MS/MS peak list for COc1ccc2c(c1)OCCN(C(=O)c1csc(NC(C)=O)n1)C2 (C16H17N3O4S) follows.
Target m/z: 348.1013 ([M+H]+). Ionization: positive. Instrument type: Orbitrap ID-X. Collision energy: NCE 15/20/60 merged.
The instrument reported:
+++ [30-100%]: 170.038,212.049
++ [5-30%]: 126.012,145.007
+ [0-5%]: 168.023,187.017
